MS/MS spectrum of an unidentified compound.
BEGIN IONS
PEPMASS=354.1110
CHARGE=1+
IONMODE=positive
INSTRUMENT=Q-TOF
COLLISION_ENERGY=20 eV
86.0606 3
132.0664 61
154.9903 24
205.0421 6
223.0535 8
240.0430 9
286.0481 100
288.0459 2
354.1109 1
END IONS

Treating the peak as [M+H]+ leaves a neutral of 354.1110 - 1.0073 = 353.1037 Da.
Taking C17H20ClNO5 from the 89 candidates at 10 ppm (+2.0 ppm error, RDBE 8).
Working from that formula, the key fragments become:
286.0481 C12H13ClNO5+, loss of C5H8
240.0430 C11H11ClNO3+, loss of C6H10O2
223.0535 C12H12ClO2+, loss of C5H9NO3
205.0421 C12H10ClO+, loss of C5H11NO4
154.9903 C7H4ClO2+, loss of C10H17NO3
132.0664 C5H10NO3+, loss of C12H11ClO2
So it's O=C(O)C1CN(C(=O)c2cc(Cl)ccc2OC2CCCC2)CCO1, which fits C17H20ClNO5.
